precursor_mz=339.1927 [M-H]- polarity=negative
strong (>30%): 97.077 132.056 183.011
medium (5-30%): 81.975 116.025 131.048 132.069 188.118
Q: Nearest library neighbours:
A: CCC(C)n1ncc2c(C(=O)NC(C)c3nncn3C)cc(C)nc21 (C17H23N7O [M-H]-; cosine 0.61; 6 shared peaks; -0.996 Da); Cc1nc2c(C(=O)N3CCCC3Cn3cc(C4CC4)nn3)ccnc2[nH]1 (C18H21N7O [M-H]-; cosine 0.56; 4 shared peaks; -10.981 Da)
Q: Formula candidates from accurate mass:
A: C17H28N2O5 (+0.5 ppm), C18H24N6O (-3.5 ppm), C11H29N6O4P (+3.5 ppm); 19 CHNOPSFCl formulas within 5 ppm
Q: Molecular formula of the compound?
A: C18H24N6O
Q: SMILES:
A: CCC(C)n1ncc2c(C(=O)Nc3c(C)nn(C)c3C)cc(C)nc21
Q: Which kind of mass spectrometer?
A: Orbitrap ID-X
Q: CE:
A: NCE 60
